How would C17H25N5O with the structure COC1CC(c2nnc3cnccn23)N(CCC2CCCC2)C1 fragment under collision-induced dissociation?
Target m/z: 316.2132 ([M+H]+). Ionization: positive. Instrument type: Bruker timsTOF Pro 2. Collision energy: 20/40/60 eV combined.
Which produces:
strong (>30%): 196.1706
medium (5-30%): 82.0661 114.0922 164.1443
Collision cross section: 180.0
